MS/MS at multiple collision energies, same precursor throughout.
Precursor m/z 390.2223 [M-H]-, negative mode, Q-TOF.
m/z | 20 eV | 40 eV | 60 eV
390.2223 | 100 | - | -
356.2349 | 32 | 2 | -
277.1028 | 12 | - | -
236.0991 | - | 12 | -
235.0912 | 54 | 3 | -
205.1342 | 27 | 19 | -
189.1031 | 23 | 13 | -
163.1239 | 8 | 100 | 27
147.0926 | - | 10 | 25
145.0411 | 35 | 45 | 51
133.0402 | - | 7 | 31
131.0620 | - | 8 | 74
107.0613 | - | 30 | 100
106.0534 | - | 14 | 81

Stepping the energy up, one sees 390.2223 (C21H32N3O2S-) lose its lead to 107.0613 (C6H7N2-).
- Molecular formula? C21H33N3O2S
- Which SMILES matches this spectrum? CN(C(=O)CSCC(=O)Nc1ccccc1NC(C)(C)C)C1CCCCC1
